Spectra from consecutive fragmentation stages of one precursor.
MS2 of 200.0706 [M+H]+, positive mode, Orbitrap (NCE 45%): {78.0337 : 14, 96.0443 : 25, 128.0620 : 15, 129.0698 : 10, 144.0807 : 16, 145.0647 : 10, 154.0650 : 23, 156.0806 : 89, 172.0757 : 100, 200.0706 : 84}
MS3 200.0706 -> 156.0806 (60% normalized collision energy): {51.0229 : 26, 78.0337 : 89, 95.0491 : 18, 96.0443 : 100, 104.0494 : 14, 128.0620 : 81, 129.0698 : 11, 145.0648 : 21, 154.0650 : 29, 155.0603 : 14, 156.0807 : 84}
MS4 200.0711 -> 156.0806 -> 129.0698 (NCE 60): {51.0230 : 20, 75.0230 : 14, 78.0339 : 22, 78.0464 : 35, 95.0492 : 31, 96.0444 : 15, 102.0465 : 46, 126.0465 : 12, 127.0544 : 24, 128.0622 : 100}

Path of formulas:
C12H10NO2+ -(CO2)-> C11H10N+ -(CHN)-> C10H9+
formula: C12H9NO2
name: 3-Phenylisonicotinic acid
smiles: O=C(O)c1ccncc1-c1ccccc1
